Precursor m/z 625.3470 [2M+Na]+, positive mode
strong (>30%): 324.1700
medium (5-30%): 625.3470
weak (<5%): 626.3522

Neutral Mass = 301.1790
Formula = C17H23N3O2
Precursor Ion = C34H46N6NaO4+
Instrument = Bruker timsTOF Pro 2
Collision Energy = 20 eV
Ccs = 283.0
